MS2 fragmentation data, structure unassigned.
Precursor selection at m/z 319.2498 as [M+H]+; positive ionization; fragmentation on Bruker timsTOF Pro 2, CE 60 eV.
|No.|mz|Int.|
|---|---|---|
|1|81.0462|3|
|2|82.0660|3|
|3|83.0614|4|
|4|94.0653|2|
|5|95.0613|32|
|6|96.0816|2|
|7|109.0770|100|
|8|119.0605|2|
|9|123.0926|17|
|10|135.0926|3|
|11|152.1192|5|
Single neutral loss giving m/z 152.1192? C10H17NO. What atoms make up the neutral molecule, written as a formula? C18H30N4O. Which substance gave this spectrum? N-(1-cyclopentylbutyl)-1-methyl-1H,4H,5H,6H,7H,8H-pyrazolo[4,3-c]azepine-5-carboxamide. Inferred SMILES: C(CCC)(NC(=O)N1CCCc2c(cnn2C)C1)C1CCCC1.
